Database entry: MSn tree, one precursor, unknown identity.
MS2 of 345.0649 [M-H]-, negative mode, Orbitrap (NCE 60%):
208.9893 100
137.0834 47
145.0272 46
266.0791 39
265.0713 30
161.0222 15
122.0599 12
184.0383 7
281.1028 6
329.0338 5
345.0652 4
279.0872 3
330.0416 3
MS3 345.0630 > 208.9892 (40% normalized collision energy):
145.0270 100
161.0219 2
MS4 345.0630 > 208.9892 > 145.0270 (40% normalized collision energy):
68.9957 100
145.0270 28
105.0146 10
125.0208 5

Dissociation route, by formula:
C13H12F3N4O2S- -(C6H8N4)-> C7H4F3O2S- -(O2S)-> C7H4F3-
formula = C13H13F3N4O2S
smiles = CN(C)c1ncc(NS(=O)(=O)c2cccc(C(F)(F)F)c2)cn1
